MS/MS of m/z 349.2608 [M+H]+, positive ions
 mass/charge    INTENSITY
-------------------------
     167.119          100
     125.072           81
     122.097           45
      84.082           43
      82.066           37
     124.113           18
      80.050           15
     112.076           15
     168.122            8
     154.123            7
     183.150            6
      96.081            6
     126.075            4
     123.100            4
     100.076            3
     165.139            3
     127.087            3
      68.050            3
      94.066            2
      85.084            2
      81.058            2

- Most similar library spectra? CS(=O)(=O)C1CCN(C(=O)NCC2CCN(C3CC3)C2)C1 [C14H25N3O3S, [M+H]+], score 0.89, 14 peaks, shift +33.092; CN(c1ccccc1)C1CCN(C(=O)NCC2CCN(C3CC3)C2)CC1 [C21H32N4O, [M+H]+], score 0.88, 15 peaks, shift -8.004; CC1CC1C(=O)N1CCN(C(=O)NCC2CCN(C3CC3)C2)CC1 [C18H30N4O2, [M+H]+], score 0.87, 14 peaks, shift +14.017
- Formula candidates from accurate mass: C12H32N10S (+0.9 ppm), C18H37ClN2O2 (-2.4 ppm), C19H32N4O2 (+2.9 ppm), C18H36O6 (+6.7 ppm); 13 CHNOPSFCl formulas within 10 ppm
- Best-fit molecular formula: C19H32N4O2
- Give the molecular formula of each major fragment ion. 167.119 C9H15N2O+, 125.072 C6H9N2O+, 122.097 C8H12N+
- Deduced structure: O=C(NCC1CC1)C1CCCN(C(=O)NCC2CCN(C3CC3)C2)C1
- Instrument: Bruker timsTOF Pro 2
- CE: 60 eV
- CCS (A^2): 184.0
